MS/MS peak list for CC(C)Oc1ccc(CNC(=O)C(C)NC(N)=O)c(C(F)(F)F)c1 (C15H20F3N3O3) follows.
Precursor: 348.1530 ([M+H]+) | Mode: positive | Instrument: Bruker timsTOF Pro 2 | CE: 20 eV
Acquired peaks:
(217.0842 m/z, 100.0)
(175.0374 m/z, 88.8)
(305.1475 m/z, 24.8)
(115.0512 m/z, 4.0)
(87.0553 m/z, 3.8)
(101.0713 m/z, 3.0)
(234.1109 m/z, 2.6)
Ion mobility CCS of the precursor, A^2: 184.2
